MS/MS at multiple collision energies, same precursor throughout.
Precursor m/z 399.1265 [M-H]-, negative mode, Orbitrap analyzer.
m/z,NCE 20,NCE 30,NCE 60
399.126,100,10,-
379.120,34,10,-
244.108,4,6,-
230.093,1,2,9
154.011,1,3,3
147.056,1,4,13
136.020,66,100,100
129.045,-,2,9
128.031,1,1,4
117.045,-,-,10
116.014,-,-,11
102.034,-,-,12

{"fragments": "379.120 C20H16FN4O3-; 147.056 C8H7N2O-; 117.045 C7H5N2-; 116.014 C7H2NO-; 102.034 C7H4N-", "formula": "C20H18F2N4O3", "smiles": "O=C(Cn1nc(C(=O)N2CCOCC2)c2ccccc21)Nc1ccc(F)cc1F", "name": "N-(2,4-DIFLUOROPHENYL)-2-[3-(MORPHOLINE-4-CARBONYL)-1H-INDAZOL-1-YL]ACETAMIDE"}
